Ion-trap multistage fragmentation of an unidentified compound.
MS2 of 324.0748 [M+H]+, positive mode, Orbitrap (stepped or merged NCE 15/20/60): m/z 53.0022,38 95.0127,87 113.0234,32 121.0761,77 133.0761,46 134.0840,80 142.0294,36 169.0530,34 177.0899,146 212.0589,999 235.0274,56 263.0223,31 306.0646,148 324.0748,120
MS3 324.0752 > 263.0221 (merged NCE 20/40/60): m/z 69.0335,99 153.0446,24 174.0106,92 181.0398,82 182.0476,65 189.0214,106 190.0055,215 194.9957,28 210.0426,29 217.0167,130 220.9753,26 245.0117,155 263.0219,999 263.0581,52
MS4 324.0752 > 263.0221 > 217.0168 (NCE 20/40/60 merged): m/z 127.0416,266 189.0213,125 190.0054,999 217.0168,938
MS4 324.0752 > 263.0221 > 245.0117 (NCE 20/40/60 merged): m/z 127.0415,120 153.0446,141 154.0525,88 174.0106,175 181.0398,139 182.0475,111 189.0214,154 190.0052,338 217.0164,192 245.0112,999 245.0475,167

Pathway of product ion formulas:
C14H15ClN3O4+ -(C2H7NO)-> C12H8ClN2O3+ -(CH2O2)-> C11H6ClN2O+
C14H15ClN3O4+ -(C2H7NO)-> C12H8ClN2O3+ -(H2O)-> C12H6ClN2O2+
{"formula": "C14H14ClN3O4", "smiles": "O=C1NCCN1c1cc(NC(=O)C2(C(=O)O)CC2)ccc1Cl"}
